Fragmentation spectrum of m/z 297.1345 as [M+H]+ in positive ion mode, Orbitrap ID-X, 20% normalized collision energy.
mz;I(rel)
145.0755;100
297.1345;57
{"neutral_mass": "296.1273", "formula": "C16H16N4O2", "fragments": "145.0755 C9H9N2+", "smiles": "CC(NC(=O)c1cc(C2CC2)on1)c1nc2ccccc2[nH]1"}
